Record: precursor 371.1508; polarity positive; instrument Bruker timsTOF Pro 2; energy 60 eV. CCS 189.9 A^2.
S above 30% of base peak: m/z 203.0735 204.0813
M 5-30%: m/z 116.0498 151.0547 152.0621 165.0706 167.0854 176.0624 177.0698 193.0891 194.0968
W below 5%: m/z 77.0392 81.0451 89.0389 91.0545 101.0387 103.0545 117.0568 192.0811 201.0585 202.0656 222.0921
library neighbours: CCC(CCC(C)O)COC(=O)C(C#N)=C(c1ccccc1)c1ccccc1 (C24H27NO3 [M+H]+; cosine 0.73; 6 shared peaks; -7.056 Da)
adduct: [M+H]+
formula: C22H18N4O2
diagnostic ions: 91.0545 = benzyl/tropylium
groups: amide; benzene ring; pyrazole
smiles: O=C(c1cc(Cn2cccn2)on1)N1CC(c2ccccc2)c2ccccc21
